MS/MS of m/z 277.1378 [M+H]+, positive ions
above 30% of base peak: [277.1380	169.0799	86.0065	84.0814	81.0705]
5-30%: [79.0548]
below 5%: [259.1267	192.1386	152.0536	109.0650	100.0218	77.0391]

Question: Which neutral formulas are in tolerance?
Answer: C15H20N2OS (+3.2 ppm), C14H22ClFO2 (+4.7 ppm), C10H20F4N2S (+7.9 ppm); 21 CHNOPSFCl formulas within 10 ppm
Question: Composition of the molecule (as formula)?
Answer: C15H20N2OS
Question: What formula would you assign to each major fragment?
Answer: 169.0799 C8H13N2S+; 84.0814 C5H10N+; 81.0705 C6H9+
Question: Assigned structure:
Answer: O=C(C1CC=CCC1)N1CCCCC1c1nccs1
Question: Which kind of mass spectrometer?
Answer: Bruker timsTOF Pro 2
Question: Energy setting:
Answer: 20/40/60 eV combined
Question: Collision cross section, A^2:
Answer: 162.4
